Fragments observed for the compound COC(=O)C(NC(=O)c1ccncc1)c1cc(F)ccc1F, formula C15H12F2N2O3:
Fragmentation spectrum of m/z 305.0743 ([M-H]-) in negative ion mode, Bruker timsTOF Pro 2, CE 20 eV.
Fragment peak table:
209.0511 | 0.078
225.0413 | 0.040
229.0583 | 0.320
253.0396 | 0.044
270.0435 | 0.043
273.0486 | 1.000
274.0669 | 0.056
